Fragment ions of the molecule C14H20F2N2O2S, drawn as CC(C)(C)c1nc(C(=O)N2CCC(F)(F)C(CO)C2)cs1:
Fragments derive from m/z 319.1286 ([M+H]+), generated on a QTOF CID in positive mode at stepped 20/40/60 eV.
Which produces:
<data>
<pt mz="83.9903" intensity="4"/>
<pt mz="111.9856" intensity="7"/>
<pt mz="114.0718" intensity="6"/>
<pt mz="134.0782" intensity="6"/>
<pt mz="168.0484" intensity="100"/>
<pt mz="170.0451" intensity="6"/>
<pt mz="299.1224" intensity="2"/>
<pt mz="319.1293" intensity="82"/>
</data>
CCS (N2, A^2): 170.9
